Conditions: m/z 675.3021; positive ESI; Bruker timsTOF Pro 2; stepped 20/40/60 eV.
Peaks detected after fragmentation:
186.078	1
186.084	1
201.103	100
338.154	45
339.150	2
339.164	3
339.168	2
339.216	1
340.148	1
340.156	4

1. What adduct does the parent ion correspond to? [2M+H]+
2. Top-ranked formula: C16H23N3O3S
3. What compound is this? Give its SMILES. CCCCS(=O)(=O)NC(c1ccc(OC)cc1)c1nccn1C
